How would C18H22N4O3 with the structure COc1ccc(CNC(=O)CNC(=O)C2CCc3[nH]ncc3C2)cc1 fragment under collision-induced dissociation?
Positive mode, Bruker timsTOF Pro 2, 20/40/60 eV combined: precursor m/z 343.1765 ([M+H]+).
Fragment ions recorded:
77.040 / 2.2 C6H5+, 91.055 / 4.5 C7H7+, 105.035 / 3.7 C7H5O+, 132.045 / 3.2 C8H6NO+, 133.029 / 28.0 C8H5O2+, 175.076 / 100.0, 202.124 / 2.6, 230.120 / 2.7, 275.139 / 9.5 C15H19N2O3+, 298.156 / 35.1, 326.151 / 29.5 C18H20N3O3+
Collision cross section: 182.3
